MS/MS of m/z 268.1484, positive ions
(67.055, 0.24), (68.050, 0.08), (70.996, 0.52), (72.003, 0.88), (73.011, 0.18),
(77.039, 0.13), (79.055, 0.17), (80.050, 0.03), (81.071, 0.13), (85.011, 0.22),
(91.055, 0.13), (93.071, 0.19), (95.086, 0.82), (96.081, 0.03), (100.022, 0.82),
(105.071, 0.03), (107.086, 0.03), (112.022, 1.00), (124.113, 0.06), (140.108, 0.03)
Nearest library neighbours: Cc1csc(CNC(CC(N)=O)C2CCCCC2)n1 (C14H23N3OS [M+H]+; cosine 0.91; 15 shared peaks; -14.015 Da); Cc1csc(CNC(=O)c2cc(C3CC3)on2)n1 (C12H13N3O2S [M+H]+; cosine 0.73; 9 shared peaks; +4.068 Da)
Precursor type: [M+H]+
Which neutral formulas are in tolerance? C10H22FN3O2S (-2.1 ppm), C13H21N3OS (+2.2 ppm), C8H16F3N7 (-3.0 ppm), C14H22NO2P (+8.6 ppm), C15H19F2NO (-8.8 ppm); 13 CHNOPSFCl formulas within 10 ppm
What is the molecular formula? C13H21N3OS
Exercise: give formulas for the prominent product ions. 112.022 C5H6NS+, 100.022 C4H6NS+, 95.086 C7H11+
SMILES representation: Cc1csc(CNC2CCCCCC2C(N)=O)n1
MS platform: Bruker timsTOF Pro 2
Which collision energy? 60 eV
CCS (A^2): 162.5
